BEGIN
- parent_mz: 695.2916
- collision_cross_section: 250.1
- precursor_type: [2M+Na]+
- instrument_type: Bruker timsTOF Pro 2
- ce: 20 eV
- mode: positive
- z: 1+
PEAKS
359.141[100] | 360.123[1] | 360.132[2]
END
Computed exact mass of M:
336.1508
Composition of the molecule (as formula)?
C17H24N2O3S
